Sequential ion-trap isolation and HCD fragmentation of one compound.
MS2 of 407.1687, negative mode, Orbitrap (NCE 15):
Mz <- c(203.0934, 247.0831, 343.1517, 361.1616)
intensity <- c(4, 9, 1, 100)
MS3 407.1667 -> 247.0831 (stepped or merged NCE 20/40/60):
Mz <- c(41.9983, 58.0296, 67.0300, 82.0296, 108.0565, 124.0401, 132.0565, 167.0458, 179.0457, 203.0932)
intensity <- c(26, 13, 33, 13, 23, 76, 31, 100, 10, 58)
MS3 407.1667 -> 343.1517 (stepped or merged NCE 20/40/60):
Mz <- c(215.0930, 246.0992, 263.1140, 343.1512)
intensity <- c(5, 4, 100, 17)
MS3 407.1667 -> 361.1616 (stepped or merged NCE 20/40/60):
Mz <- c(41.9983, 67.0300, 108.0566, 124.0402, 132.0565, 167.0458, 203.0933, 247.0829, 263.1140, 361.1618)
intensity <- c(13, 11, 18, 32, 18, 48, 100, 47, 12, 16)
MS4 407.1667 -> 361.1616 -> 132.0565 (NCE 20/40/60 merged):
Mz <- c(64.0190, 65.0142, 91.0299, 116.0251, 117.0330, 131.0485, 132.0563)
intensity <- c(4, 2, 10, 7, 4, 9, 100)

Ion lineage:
C17H23N6O6- -(C6H12N2O3)-> C11H11N4O3-
C17H23N6O6- -(CH4O3)-> C16H19N6O3-
C17H23N6O6- -(CH2O2)-> C16H21N6O4- -(C9H15N3O4)-> C7H6N3-
Adduct: [M+HCOO]-
Formula: C16H22N6O4
Class: Organic acids and derivatives > Carboxylic acids and derivatives > Amino acids, peptides, and analogues
Np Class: Amino acids and Peptides; Small peptides
Name: protirelin
Smiles: NC(=O)C1CCCN1C(=O)C(Cc1cnc[nH]1)NC(=O)C1CCC(=O)N1
